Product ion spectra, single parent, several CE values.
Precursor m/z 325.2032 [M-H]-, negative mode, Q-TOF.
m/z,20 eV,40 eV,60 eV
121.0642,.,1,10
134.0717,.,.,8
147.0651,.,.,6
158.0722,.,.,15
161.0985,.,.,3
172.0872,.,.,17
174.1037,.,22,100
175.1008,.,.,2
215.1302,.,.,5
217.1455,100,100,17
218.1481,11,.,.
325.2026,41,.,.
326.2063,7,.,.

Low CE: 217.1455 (C12H17N4-) most intense. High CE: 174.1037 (C10H12N3-) most intense.
Q: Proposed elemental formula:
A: C19H26N4O
Q: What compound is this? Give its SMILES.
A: O=C(C=C1CCCC1)N1CC(c2nc(C3CC3)n[nH]2)C(C2CC2)C1
